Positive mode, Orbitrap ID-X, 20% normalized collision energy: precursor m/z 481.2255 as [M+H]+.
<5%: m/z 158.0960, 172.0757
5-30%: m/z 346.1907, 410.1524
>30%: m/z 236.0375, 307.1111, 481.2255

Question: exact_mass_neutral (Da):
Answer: 480.2195
Question: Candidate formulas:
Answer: C27H25FN8 (-0.8 ppm), C16H30F2N10O3S (-1.9 ppm), C26H32N4O3S (-2.7 ppm), C26H37FO3S2 (+2.9 ppm), C20H37ClF4N2O2S (-3.8 ppm); 112 CHNOPSFCl formulas within 5 ppm
Question: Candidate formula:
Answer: C26H32N4O3S
Question: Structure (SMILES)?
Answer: Cc1ccc2[nH]cc(CCNC(=O)c3ccc(N4CCCC4)c(S(=O)(=O)N4CCCC4)c3)c2c1
Question: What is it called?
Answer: N-[2-(5-METHYL-1H-INDOL-3-YL)ETHYL]-4-(PYRROLIDIN-1-YL)-3-(PYRROLIDINE-1-SULFONYL)BENZAMIDE
